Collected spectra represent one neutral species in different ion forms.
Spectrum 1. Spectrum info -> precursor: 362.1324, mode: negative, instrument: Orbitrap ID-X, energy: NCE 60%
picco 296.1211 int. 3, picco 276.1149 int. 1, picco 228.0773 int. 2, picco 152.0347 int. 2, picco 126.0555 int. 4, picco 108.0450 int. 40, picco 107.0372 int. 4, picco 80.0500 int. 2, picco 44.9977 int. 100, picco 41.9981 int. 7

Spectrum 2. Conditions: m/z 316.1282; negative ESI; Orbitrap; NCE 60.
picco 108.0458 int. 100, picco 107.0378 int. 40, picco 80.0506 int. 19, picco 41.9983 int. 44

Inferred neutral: 317.1342 from 362.1324 as [M+HCOO]-; 317.1355 from 316.1282 as [M-H]-
{"formula": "C14H18F3N3O2", "fragments": "from the [M+HCOO]- precursor, 296.1211 C14H16F2N3O2-, 108.0450 C6H6NO-, 107.0372 C6H5NO-, 41.9981 CNO-", "smiles": "Cn1cc(C(=O)NC2CCN(CC(F)(F)F)CC2)ccc1=O"}
